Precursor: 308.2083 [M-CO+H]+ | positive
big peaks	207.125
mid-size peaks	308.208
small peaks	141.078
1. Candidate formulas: C16H25N5O3 (+0.6 ppm), C10H26N9O2P (+3.7 ppm), C11H25F4N5O2 (+4.5 ppm), C16H25F4N3 (-7.5 ppm); 16 CHNOPSFCl formulas within 10 ppm
2. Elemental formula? C16H25N5O3
3. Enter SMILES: Cn1ccnc1CN1CCCC(NC(=O)N2CCCC(O)C2)C1=O
4. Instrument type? Bruker timsTOF Pro 2
5. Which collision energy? 20 eV
6. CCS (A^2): 172.6
